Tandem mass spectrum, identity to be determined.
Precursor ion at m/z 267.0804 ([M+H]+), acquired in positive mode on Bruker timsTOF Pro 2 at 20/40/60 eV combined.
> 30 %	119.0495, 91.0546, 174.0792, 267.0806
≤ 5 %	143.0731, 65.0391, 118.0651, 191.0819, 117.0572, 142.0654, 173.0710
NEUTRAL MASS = 266.0725
PRECURSOR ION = C12H15N2O3S+
FRAGMENTS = 174.0792 C10H10N2O+; 91.0546 C7H7+
FORMULA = C12H14N2O3S
RDBE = 7
GROUPS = benzene ring
SMILES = CCS(=O)(=O)Cc1noc(-c2ccc(C)cc2)n1
